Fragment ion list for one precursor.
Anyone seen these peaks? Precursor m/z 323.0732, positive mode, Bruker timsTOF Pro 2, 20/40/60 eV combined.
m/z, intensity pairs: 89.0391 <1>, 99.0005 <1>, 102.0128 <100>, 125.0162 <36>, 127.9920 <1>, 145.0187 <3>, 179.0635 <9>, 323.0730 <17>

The [M+H]+ assignment implies a neutral mass of 323.0732 - 1.0073 = 322.0659 Da.
Accurate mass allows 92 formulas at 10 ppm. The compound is C14H15ClN4OS (+1.3 ppm, 9 rings plus double bonds).
Can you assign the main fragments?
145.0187 C3H5N4OS+, loss of C11H11Cl
102.0128 C2H4N3S+, loss of C12H12ClNO
Suggested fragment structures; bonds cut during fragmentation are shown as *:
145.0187 *NC(=O)Nc1nncs1
102.0128 *Nc1nncs1
Record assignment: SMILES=O=C(Nc1nncs1)NC(c1ccc(Cl)cc1)C1CCC1; formula=C14H15ClN4OS
